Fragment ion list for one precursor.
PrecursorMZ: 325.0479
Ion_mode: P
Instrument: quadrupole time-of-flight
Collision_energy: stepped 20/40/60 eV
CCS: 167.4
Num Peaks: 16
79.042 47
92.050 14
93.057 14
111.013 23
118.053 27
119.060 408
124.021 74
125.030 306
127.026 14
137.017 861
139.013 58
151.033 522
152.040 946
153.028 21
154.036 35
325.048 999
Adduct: [M+H]+
Formula: C14H13FN2O2S2
Smiles: Cc1ccc(S(=O)(=O)N2CCSc3ccncc32)cc1F
Name: 4-(3-fluoro-4-methylbenzenesulfonyl)-2H,3H,4H-pyrido[4,3-b][1,4]thiazine
